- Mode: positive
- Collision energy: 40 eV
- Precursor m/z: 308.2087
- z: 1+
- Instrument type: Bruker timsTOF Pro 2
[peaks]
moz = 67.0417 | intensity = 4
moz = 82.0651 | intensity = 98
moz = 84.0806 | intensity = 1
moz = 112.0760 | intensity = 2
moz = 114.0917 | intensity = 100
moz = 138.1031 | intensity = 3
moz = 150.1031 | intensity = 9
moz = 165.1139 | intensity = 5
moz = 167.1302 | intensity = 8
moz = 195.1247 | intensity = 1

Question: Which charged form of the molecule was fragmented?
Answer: [M+H]+
Question: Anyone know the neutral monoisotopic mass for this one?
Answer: 307.2008
Question: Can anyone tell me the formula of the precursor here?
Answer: C15H26N5O2+
Question: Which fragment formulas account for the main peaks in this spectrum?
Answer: 167.1302 C8H15N4+, 165.1139 C8H13N4+, 150.1031 C8H12N3+, 114.0917 C6H12NO+, 82.0651 C5H8N+
Question: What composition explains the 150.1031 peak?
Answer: C8H12N3+
Question: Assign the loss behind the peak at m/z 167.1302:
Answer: C7H11NO2
Question: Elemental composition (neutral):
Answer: C15H25N5O2
Question: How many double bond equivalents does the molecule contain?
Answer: 6
Question: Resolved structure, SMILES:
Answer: COC1CC(C(=O)NCc2nnc3n2CCCCC3)N(C)C1
